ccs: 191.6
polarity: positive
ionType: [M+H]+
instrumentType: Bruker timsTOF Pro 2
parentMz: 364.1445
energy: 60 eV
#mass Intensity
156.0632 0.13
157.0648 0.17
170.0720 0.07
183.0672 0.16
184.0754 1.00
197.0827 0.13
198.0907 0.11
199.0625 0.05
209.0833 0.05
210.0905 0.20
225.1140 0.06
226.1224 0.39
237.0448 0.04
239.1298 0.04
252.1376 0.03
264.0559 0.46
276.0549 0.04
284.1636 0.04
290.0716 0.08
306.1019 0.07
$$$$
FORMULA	C16H21N5O3S
RDBE	9
GROUPS	methoxy, sulfonamide, benzene ring, imidazole, pyrazole
SMILES	CCCn1cc(-c2nc3cc(S(N)(=O)=O)ccc3n2CCOC)cn1
